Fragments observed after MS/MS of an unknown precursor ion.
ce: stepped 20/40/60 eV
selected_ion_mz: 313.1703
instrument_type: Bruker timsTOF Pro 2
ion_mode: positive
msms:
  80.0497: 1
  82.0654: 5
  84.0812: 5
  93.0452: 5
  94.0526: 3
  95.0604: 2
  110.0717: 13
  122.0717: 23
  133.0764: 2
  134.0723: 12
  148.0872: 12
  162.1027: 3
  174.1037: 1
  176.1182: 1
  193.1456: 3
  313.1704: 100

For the [M+H]+ case the neutral comes to 313.1703 - 1.0073 = 312.1630 Da.
Exam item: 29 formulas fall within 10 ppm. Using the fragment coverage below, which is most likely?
C19H21FN2O -2.5 ppm, 100%
C12H18F2N8 +2.5 ppm, 100%
C14H24N4O2S +3.3 ppm, 100%
C16H22F2N2O2 -6.1 ppm, 100%
C11H20N8O3 -9.0 ppm, 100%
Tie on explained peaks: C14H24N4O2S vs C12H18F2N8. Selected C14H24N4O2S at +3.3 ppm, RDBE 5.
What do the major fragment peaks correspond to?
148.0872 C8H10N3+, loss of C6H15NO2S
134.0723 C7H8N3+, loss of C7H17NO2S
122.0717 C6H8N3+, loss of C8H17NO2S
110.0717 C5H8N3+, loss of C9H17NO2S
93.0452 C5H5N2+, loss of C9H20N2O2S
84.0812 C5H10N+, loss of C9H15N3O2S
82.0654 C5H8N+, loss of C9H17N3O2S
Fragment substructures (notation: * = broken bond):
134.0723 *C(*)CNc1nccc(C)n1
122.0717 *CNc1nccc(C)n1
110.0717 *Nc1nccc(C)n1
93.0452 *c1nccc(C)n1
This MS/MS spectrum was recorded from CCCCS(=O)(=O)N1CCC(CNc2nccc(C)n2)C1, which has the formula C14H24N4O2S.
